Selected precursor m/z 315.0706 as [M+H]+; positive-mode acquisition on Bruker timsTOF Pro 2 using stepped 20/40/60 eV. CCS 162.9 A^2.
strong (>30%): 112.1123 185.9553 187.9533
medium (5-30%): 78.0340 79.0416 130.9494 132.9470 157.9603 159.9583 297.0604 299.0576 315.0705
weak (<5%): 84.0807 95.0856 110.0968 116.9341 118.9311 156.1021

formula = C13H19BrN2O2
groups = amide, alcohol, piperidine, aryl bromide
smiles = CC(O)C1CCCCN1C(=O)c1cc(Br)cn1C
